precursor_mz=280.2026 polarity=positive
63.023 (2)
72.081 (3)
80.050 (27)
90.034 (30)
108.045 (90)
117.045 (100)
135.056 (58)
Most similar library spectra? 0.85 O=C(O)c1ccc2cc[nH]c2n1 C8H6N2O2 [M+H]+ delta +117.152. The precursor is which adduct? [M+H]+. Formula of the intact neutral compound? C15H25N3O2. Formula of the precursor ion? C15H26N3O2+. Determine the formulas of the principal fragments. 135.056 C7H7N2O+; 117.045 C7H5N2+; 108.045 C6H6NO+; 90.034 C6H4N+; 80.050 C5H6N+. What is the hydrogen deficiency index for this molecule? 5. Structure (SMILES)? Cc1cc(O)nc(C(=O)NC(CC(C)C)CN(C)C)c1. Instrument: Bruker timsTOF Pro 2. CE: 60 eV. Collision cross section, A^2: 172.2.
